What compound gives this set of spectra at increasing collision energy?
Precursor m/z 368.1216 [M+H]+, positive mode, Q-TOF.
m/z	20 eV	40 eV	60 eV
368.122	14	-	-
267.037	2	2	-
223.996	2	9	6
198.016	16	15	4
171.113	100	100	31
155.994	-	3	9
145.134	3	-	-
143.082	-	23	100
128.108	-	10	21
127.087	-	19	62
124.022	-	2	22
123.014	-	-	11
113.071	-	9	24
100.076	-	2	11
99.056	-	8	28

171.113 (C8H15N2O2+) dominates at low energy and 143.082 (C6H11N2O2+) at high energy.
Formula	C15H21N5O2S2
Smiles	Cc1ccsc1-c1nsc(NC(=O)NCCN2CCCOCC2)n1
